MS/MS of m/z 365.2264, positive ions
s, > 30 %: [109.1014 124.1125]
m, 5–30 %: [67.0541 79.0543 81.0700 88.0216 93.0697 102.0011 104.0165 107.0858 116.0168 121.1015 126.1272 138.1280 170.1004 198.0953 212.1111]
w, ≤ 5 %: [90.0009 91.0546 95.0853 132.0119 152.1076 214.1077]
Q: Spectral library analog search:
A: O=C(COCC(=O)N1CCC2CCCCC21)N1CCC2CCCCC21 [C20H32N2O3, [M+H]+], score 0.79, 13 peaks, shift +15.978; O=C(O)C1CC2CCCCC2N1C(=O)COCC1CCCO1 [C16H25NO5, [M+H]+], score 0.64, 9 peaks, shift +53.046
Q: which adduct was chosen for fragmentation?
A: [M+H]+
Q: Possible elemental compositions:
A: C20H32N2O2S (+1.9 ppm), C17H30F2N2O4 (+4.8 ppm), C15H30F2N6S (-8.1 ppm); 35 CHNOPSFCl formulas within 10 ppm
Q: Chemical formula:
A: C20H32N2O2S
Q: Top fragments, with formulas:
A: 212.1111 C11H18NOS+; 198.0953 C10H16NOS+; 124.1125 C8H14N+; 109.1014 C8H13+; 104.0165 C3H6NOS+; 88.0216 C3H6NS+; 81.0700 C6H9+; 67.0541 C5H7+
Q: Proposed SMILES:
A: O=C(CSCC(=O)N1CCC2CCCCC21)N1CCC2CCCCC21
Q: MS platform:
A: Bruker timsTOF Pro 2
Q: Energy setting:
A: 60 eV
Q: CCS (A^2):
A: 193.5
